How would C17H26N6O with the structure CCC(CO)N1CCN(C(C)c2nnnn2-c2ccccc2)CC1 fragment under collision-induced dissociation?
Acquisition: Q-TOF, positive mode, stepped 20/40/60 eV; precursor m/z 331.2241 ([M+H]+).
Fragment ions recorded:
M/Z: 185.1657 112.0999 84.0808 128.1075 97.0762 331.2238 139.1233 125.1075
Rel. Int.: 1000 159 142 115 47 29 22 21
label: [C10H21N2O+] [C6H12N2+] [C5H10N+] [C7H14NO+] [C5H9N2+] [C17H27N6O+] [C8H15N2+] [C7H13N2+]
Ion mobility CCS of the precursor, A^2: 177.4
